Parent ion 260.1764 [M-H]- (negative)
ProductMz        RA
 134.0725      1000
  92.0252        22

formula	C15H23N3O
fragments	134.0725 C7H8N3-
rdbe	6
smiles	OCC1CCCCCC1Nc1ccnc(C2CC2)n1
name	{2-[(2-cyclopropylpyrimidin-4-yl)amino]cycloheptyl}methanol
instrument	Bruker timsTOF Pro 2
collision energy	40 eV
ccs	166.0
